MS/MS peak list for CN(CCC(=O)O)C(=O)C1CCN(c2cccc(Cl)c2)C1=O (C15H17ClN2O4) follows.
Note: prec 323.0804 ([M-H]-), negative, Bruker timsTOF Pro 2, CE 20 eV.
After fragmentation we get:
323.079 61
194.038 81
191.056 3
119.122 3
103.057 73
102.055 100
46.029 3
CCS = 187.6
